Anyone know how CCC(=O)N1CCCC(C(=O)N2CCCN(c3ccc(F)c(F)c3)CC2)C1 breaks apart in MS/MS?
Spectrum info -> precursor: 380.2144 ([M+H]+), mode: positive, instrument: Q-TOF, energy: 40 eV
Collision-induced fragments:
w, <5%: [295.1626 [C16H21F2N2O+], 380.2157 [C20H28F2N3O2+]]
m, 5-30%: [168.1026 [C9H14NO2+], 324.1886 [C17H24F2N3O+]]
s, >30%: [84.0817 [C5H10N+], 112.0763 [C6H10NO+], 140.1076 [C8H14NO+], 213.1205 [C11H15F2N2+]]
Collision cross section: 181.3
